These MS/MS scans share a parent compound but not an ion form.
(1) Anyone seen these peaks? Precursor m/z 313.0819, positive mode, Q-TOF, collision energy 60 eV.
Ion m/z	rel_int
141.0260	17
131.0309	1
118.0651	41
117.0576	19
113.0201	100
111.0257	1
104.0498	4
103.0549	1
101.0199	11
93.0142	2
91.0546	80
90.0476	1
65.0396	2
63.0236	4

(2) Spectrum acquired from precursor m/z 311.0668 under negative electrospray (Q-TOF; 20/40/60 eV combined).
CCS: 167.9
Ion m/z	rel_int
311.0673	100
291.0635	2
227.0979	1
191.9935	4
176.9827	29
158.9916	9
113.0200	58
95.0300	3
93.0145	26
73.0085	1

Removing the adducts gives 312.0746 from 313.0819 as [M+H]+, 312.0741 from 311.0668 as [M-H]-.
1. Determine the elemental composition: C14H14F2N2O2S
2. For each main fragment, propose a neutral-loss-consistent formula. from the [M+H]+ precursor, 118.0651 C8H8N+, 117.0576 C8H7N+, 113.0201 C6H3F2+, 104.0498 C7H6N+, 91.0546 C7H7+
3. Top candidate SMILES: NC(CNS(=O)(=O)c1cc(F)ccc1F)c1ccccc1
